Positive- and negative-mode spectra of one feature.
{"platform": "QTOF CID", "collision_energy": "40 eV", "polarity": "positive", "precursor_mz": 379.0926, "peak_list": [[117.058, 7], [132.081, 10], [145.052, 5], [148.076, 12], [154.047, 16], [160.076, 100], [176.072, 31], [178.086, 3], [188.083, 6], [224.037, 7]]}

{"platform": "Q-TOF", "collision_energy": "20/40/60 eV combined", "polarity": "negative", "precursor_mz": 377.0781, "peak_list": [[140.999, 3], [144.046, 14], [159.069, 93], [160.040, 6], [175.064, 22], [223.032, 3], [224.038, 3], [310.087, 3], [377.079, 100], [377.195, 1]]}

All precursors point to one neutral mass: 378.0853 from 379.0926 as [M+H]+; 378.0854 from 377.0781 as [M-H]-.
- Provide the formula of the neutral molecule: C18H16F2N2O3S
- Propose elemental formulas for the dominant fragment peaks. from the [M-H]- precursor, 159.069 C10H9NO-, 144.046 C9H6NO-
- SMILES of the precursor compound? CC1(C)C(=O)Nc2ccc(S(=O)(=O)N3Cc4cc(F)c(F)cc4C3)cc21
